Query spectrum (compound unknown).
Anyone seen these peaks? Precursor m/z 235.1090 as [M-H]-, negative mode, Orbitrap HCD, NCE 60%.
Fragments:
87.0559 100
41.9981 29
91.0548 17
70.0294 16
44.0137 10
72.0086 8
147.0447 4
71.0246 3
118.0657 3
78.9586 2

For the [M-H]- case the neutral comes to 235.1090 + 1.0073 = 236.1163 Da.
Of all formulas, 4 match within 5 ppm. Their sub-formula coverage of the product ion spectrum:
C12H16N2O3 +0.8 ppm, 99%
C9H17FN2O4 -4.1 ppm, 86%
C7H17ClN6O +4.4 ppm, 84%
The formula C12H16N2O3 best accounts for the observed fragments, at +0.8 ppm and RDBE 6.
Formulas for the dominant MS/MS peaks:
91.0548 C7H7-, loss of C5H8N2O3
87.0559 C3H7N2O-, loss of C9H8O2
70.0294 C3H4NO-, loss of C9H11NO2
44.0137 CH2NO-, loss of C11H13NO2
41.9981 CNO-, loss of C11H15NO2; cyanate
Each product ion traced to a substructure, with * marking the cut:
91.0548 *Cc1ccccc1
87.0559 *NC(=O)C(C)N
70.0294 *C(=O)C(C)N
Identity: Ala-phe, C12H16N2O3, structure CC(N)C(=O)NC(Cc1ccccc1)C(=O)O.
Chemical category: Organic acids and derivatives > Carboxylic acids and derivatives > Amino acids, peptides, and analogues
